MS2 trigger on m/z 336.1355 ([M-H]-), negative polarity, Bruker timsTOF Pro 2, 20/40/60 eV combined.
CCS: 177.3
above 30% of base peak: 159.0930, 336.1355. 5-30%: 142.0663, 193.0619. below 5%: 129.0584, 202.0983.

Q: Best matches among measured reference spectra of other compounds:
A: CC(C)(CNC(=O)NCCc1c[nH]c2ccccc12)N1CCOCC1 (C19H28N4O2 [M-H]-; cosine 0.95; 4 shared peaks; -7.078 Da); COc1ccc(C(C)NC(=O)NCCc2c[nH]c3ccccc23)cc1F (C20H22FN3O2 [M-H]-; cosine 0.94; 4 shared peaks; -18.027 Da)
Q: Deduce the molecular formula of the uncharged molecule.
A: C19H19N3O3
Q: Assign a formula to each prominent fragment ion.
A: 193.0619 C9H9N2O3-, 159.0930 C10H11N2-, 142.0663 C10H8N-
Q: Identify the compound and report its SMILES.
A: O=C(NCCc1c[nH]c2ccccc12)NCc1ccc2c(c1)OCO2
